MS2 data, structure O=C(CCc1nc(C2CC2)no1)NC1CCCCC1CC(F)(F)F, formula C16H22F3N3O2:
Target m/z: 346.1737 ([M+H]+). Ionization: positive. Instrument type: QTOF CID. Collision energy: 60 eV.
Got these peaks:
Medium, 5 to 30%: 77.0206 77.0397 82.0296 83.0304 84.0453 92.0501 109.0436 123.0608 137.0579
Tall, over 30%: 72.0454 73.0459 79.0548 81.0706 83.0612 97.0458 100.0401 103.0362 105.0704 123.0424 125.0765
Collision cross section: 180.2
